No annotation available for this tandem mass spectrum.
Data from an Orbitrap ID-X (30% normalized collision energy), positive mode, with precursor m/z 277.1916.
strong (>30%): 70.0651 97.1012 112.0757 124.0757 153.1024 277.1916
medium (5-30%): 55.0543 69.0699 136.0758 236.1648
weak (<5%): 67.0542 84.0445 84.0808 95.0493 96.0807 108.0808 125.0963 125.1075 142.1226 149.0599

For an [M+H]+ ion, the uncharged species has mass 277.1916 - 1.0073 = 276.1843 Da.
Formula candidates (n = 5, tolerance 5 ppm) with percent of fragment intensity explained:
C9H24N8S -0.5 ppm, 57%
C16H24N2O2 +2.0 ppm, 100%
C13H25FN2O3 -2.2 ppm, 71%
C14H29O3P -4.0 ppm, 34%
C16H24N2O2 (+2.0 ppm, RDBE 6) gives the best fit to the product ions.
Which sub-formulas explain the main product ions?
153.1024 C8H13N2O+, loss of C8H12O
124.0757 C7H10NO+, loss of C9H15NO
112.0757 C6H10NO+, loss of C10H15NO
97.1012 C7H13+, loss of C9H12N2O2
70.0651 C4H8N+, loss of C12H17NO2; pyrrolinium (proline/pyrrolidine immonium)
Pieces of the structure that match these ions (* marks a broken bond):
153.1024 *N1CCCC1c1cc(C)no1
124.0757 *CCC(*)c1cc(C)no1
112.0757 *CC(*)c1cc(C)no1
97.1012 *C1CCCCCC1
Record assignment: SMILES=Cc1cc(C2CCCN2C(=O)C2CCCCCC2)on1; formula=C16H24N2O2
